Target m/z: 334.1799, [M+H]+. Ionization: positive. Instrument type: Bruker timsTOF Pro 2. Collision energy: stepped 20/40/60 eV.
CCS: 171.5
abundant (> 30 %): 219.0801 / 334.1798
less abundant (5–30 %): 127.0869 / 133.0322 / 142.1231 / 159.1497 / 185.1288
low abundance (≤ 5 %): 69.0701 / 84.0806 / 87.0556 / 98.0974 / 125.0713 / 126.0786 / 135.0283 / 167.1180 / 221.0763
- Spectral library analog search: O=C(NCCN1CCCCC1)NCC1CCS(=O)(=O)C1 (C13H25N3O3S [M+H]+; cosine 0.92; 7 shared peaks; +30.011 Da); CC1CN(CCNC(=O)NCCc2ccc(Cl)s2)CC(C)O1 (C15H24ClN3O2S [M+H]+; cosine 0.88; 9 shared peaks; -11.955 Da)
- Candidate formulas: C22H23NO2 (-0.8 ppm), C14H27N3O4S (+1.2 ppm), C11H26ClF2N5O2 (-5.1 ppm), C20H22F3N (+6.6 ppm), C9H25F2N7O2S (-9.7 ppm); 32 CHNOPSFCl formulas within 10 ppm
- Molecular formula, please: C14H27N3O4S
- SMILES: CC1CN(CCNC(=O)NCC2CCS(=O)(=O)C2)CC(C)O1
